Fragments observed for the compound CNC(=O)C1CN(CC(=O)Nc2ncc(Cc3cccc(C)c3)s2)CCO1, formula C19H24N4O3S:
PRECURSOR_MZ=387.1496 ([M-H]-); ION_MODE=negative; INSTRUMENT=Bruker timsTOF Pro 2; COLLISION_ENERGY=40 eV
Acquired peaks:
Dominant [>30%]: 203.0652 97.9945
Intermediate [5-30%]: 100.0404 176.0550 225.1024 130.0649 387.1495
Minor [<5%]: 138.0671
CCS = 202.8
